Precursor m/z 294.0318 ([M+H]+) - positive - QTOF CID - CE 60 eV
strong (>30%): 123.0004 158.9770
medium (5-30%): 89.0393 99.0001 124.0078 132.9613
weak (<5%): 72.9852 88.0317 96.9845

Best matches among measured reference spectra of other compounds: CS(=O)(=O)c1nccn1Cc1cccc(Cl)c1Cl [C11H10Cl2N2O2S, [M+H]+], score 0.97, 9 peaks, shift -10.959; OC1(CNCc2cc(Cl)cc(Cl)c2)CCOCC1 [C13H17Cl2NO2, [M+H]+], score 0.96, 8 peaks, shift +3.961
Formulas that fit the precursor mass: C8H10ClFN5O2P (+0.2 ppm), C16H8NO3P (+1.2 ppm), C12H9Cl2N5 (+3.5 ppm), C8H9F2N5OS2 (+9.8 ppm); 61 CHNOPSFCl formulas within 10 ppm
Neutral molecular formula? C12H9Cl2N5
Canonical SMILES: Nc1ncnc2c1ncn2Cc1cc(Cl)ccc1Cl
